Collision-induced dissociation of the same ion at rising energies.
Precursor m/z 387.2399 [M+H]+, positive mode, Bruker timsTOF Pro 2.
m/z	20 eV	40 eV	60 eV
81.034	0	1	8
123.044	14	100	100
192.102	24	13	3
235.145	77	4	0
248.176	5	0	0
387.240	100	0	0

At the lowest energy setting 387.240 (C21H31N4O3+) is the base peak; at the highest, 123.044 (C7H7O2+) is.
Can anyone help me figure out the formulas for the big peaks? 235.145 C13H19N2O2+; 192.102 C11H14NO2+; 123.044 C7H7O2+
From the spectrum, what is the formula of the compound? C21H30N4O3
2D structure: Cc1cc(C(=O)NC2CCN(Cc3noc(C4CCCCC4)n3)CC2)c(C)o1
